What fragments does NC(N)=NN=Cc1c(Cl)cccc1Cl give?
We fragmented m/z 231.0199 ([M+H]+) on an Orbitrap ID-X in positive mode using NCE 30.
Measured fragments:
S >30%: 171.972,213.994,231.021
M 5-30%: 43.029,58.040,59.048,60.056,85.051,172.980,188.999
W <5%: 186.983
